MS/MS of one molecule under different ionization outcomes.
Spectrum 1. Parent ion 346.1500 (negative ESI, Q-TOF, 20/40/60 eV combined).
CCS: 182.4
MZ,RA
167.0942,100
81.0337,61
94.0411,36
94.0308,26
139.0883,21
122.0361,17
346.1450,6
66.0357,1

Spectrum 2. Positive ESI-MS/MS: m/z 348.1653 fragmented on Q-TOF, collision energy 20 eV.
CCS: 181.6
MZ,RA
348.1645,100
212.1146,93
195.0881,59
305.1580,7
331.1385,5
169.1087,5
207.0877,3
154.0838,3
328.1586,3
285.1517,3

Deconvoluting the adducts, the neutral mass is 347.1573 from 346.1500 as [M-H]-, 347.1580 from 348.1653 as [M+H]+.
Question: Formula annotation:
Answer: C14H20F3N5O2
Question: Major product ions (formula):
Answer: from the [M-H]- precursor, 167.0942 C7H11N4O-; 122.0361 C5H4N3O-; 94.0411 C4H4N3-
Question: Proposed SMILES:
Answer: C(=O)(Cn1ccc(NC(=O)NC(C)(C2CC2)C(F)(F)F)n1)N(C)C
